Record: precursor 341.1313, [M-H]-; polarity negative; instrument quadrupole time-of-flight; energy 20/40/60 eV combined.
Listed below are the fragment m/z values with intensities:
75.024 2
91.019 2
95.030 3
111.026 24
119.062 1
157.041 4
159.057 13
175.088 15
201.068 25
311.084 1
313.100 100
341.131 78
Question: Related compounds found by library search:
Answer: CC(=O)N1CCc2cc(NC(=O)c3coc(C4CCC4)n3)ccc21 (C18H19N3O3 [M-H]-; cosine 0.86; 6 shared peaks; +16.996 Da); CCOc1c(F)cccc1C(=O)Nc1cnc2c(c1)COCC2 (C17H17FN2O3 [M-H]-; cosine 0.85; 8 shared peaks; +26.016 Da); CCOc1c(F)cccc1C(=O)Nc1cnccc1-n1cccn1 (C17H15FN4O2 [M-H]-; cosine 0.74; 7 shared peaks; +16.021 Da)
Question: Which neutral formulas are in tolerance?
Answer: C19H19FN2O3 (+1.8 ppm), C16H26ClF3S (-2.9 ppm), C11H18N8O5 (-4.2 ppm), C14H25F2O5P (-6.4 ppm), C17H27O3PS (-9.6 ppm); 65 CHNOPSFCl formulas within 10 ppm
Question: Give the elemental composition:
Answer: C19H19FN2O3
Question: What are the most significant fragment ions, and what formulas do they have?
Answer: 313.100 C17H14FN2O3-; 201.068 C11H9N2O2-; 175.088 C10H11N2O-; 157.041 C9H5N2O-; 111.026 C6H4FO-
Question: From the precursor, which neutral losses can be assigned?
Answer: C2H4 (ethylene) to 313.100
Question: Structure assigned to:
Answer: 2-ethoxy-3-fluoro-N-(2-oxo-2,3,4,5-tetrahydro-1H-1-benzazepin-7-yl)benzamide
Question: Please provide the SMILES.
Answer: CCOc1c(F)cccc1C(=O)Nc1ccc2c(c1)CCCC(=O)N2
